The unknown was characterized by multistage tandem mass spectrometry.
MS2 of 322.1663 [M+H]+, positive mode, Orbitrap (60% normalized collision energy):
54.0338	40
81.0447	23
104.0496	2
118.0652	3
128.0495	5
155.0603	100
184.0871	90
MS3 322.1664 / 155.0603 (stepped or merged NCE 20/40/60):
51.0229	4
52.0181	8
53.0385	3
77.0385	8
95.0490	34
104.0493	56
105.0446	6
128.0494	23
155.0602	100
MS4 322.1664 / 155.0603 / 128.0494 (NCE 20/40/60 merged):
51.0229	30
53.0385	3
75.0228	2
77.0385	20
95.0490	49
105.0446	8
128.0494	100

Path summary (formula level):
C18H20N5O+, minus C8H13N3O gives C10H7N2+, minus CHN gives C9H6N+
- Neutral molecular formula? C18H19N5O
- Proposed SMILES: c1cnc(-c2ccccc2)nc1N1CC(OC)(c2ccnn2C)C1
